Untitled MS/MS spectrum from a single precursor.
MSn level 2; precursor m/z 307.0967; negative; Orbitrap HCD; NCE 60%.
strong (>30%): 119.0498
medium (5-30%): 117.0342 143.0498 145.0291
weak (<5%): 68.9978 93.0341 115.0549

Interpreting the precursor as [M-H]- gives M = 307.0967 + 1.0073, i.e. 308.1040 Da.
Exam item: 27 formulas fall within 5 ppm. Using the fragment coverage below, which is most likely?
C14H17ClN4O2 -0.1 ppm, 100%
C13H17N4O3P +0.5 ppm, 100%
C12H13FN6O3 +2.1 ppm, 100%
C19H16O4 -2.9 ppm, 100%
C10H18FN4O4P -3.2 ppm, 100%
Rather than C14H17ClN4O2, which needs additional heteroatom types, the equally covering C19H16O4 is selected (-2.9 ppm, RDBE 12).
MS2 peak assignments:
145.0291 C9H5O2-, loss of C10H10O2
143.0498 C10H7O-, loss of C9H8O3
119.0498 C8H7O-, loss of C11H8O3
117.0342 C8H5O-, loss of C11H10O3
115.0549 C9H7-, loss of C10H8O4
NP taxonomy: Shikimates and Phenylpropanoids / Diarylheptanoids
Compound: Bisdemethoxycurcumin. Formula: C19H16O4. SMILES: O=C(C=Cc1ccc(O)cc1)CC(=O)C=Cc1ccc(O)cc1.
